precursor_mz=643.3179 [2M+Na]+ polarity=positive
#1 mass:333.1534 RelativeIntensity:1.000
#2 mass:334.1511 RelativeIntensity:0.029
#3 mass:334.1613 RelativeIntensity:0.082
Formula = C14H22N4O4
Instrument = Bruker timsTOF Pro 2
Collision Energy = 60 eV
Ccs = 256.6
